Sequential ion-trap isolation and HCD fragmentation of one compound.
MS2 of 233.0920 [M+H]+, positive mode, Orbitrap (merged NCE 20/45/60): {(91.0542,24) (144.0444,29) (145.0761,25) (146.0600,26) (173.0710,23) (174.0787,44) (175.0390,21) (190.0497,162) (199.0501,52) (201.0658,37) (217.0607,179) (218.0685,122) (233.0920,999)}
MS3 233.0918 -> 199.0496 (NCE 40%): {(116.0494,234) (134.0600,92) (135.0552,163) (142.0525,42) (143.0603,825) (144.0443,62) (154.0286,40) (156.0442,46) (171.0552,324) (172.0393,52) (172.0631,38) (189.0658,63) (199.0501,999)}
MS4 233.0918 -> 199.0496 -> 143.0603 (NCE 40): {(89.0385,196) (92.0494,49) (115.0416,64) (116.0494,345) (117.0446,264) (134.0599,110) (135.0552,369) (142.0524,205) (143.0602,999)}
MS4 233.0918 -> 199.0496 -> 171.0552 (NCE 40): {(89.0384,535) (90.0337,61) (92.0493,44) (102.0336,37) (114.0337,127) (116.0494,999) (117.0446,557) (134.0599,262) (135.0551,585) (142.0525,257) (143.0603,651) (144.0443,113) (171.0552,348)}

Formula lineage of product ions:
C12H13N2O3+ -(CH6O)-> C11H7N2O2+ -(C2O2)-> C9H7N2+
C12H13N2O3+ -(CH6O)-> C11H7N2O2+ -(CO)-> C10H7N2O+
1. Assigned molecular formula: C12H12N2O3
2. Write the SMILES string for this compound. COc1ccc(C(=O)O)cc1-c1ccnn1C
3. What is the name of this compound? 4-methoxy-3-(1-methyl-1H-pyrazol-5-yl)benzoic acid
